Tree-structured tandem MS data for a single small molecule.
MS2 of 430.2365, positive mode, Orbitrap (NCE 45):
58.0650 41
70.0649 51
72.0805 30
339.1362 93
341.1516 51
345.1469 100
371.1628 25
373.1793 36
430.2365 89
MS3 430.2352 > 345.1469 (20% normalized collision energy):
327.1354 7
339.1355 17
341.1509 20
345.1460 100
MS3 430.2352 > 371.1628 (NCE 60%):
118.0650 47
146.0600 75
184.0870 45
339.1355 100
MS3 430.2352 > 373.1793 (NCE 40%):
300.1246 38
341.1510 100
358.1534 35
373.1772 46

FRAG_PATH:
C24H28N7O+ -(C5H11N)-> C19H17N6O+
C24H28N7O+ -(C3H9N)-> C21H19N6O+
C24H28N7O+ -(C3H7N)-> C21H21N6O+
1. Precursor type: [M+H]+
2. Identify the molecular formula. C24H27N7O
3. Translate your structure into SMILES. COc1cc(N2CCN(C)CC2)ccc1Nc1nccc(-c2cn(C)c3cnccc23)n1
